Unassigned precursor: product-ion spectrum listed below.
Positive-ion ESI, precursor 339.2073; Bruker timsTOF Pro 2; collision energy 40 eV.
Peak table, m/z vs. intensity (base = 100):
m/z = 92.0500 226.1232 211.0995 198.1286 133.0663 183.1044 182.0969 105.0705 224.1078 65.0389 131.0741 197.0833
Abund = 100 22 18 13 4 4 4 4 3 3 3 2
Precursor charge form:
[M+H]+
Neutral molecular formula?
C21H26N2O2
Predicted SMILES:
C1C2C(CO)C2CN1Cc1cc(C)c(OCc2ccccn2)c(C)c1
